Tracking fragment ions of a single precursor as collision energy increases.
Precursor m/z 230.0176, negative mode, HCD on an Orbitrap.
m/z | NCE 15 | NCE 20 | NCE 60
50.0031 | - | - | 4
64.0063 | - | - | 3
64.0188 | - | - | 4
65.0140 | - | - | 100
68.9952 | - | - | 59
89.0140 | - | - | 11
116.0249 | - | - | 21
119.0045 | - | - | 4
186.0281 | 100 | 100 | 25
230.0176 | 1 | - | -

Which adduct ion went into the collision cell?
[M-H]-
Annotate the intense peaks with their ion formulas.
186.0281 C7H3F3N3-; 116.0249 C6H2N3-; 68.9952 CF3-
State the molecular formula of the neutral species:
C8H4F3N3O2
Write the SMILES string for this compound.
c1cnc2cc(C(=O)O)nn2c1C(F)(F)F
Putative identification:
7-(trifluoromethyl)pyrazolo[1,5-a]pyrimidine-2-carboxylic acid
